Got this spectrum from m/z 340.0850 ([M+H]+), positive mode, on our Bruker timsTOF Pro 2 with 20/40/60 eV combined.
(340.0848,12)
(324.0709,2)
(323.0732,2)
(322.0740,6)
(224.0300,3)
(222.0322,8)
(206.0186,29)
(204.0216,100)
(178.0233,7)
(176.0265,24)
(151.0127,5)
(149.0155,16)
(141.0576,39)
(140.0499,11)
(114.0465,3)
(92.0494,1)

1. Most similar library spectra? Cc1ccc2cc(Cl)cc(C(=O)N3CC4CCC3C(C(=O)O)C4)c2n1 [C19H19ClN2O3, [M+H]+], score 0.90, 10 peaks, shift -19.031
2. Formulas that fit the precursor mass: C18H14ClN3O2 (+0.8 ppm), C11H8F3N9O (-7.9 ppm), C14H10ClN9 (+8.7 ppm), C8H17F4N5OS2 (-9.9 ppm); 89 CHNOPSFCl formulas within 10 ppm
3. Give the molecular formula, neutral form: C18H14ClN3O2
4. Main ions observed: 204.0216 C11H7ClNO+; 176.0265 C10H7ClN+; 141.0576 C10H7N+
5. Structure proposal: Cc1ccc2cc(Cl)cc(C(=O)Nc3cccc(C(N)=O)c3)c2n1
6. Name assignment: N-(3-carbamoylphenyl)-6-chloro-2-methylquinoline-8-carboxamide
